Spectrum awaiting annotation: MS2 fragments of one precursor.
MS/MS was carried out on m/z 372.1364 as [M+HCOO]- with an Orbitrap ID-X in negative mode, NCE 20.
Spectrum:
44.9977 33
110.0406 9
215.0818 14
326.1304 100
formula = C18H18FN3O2
smiles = O=C(Nc1cccc(F)c1)NC1CCCN(c2ccccc2)C1=O
